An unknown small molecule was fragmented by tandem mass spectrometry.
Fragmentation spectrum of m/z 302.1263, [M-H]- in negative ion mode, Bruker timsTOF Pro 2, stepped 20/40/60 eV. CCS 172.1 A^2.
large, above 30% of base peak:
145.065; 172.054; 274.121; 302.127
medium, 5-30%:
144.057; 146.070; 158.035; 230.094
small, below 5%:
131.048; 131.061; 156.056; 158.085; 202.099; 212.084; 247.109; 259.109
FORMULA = C14H17N5O3
NAME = rac-(2R,3R)-3-methyl-N-[2-methyl-3-(1H-1,2,3,4-tetrazol-1-yl)phenyl]-1,4-dioxane-2-carboxamide
SMILES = Cc1c(NC(=O)C2OCCOC2C)cccc1-n1cnnn1
